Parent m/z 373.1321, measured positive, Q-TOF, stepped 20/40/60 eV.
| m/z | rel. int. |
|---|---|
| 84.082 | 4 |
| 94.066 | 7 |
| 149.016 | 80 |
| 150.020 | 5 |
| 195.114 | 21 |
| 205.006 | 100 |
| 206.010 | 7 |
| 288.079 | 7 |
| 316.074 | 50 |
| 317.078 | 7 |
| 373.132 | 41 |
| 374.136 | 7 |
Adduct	[M+H]+
Neutral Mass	372.1241
Precursor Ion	C20H22ClN2O3+
Fragments	316.074 C17H15ClNO3+, 288.079 C16H15ClNO2+, 205.006 C11H6ClO2+, 149.016 C9H6Cl+, 94.066 C6H8N+
Diagnostic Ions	84.082 = tetrahydropyridinium (piperidine type)
Formula	C20H21ClN2O3
Rdbe	11
Groups	amide, benzene ring, piperidine, furan, aryl chloride
Smiles	c1cccc(-c2ccc(C(=O)N3CCCC(C(=O)NC4CC4)C3)o2)c1Cl
